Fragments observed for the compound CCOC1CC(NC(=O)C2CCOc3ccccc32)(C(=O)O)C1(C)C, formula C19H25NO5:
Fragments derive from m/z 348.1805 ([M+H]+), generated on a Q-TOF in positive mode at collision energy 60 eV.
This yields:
above 30% of base peak: m/z 105.071 [C8H9+], 133.066 [C9H9O+]
5-30%: m/z 77.039 [C6H5+], 79.055 [C6H7+], 96.082 [C6H10N+], 103.055 [C8H7+], 114.092 [C6H12NO+]
below 5%: m/z 81.058 [C5H7N+], 97.066 [C6H9O+], 115.055 [C9H7+], 142.124 [C8H16NO+]
